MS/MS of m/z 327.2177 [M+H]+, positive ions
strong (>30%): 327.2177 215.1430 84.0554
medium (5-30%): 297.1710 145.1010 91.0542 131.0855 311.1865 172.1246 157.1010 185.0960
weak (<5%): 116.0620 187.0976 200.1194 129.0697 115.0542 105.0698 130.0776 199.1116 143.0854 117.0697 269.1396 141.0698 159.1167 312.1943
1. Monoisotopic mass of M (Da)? 326.2107
2. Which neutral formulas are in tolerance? C9H24F2N10O (+0.5 ppm), C19H26N4O (-0.7 ppm), C14H26F4N4 (+3.3 ppm), C12H23FN10 (+4.0 ppm), C16H27FN4O2 (-4.2 ppm); 11 CHNOPSFCl formulas within 5 ppm
3. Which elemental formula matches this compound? C19H26N4O
4. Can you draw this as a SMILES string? Cn1nncc1CNC(=O)c1ccc2c(c1)C(C)(C)CCC2(C)C
5. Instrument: Orbitrap ID-X, MSn scans merged into one pseudo-MS2
6. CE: stepped or merged NCE 20/40/60
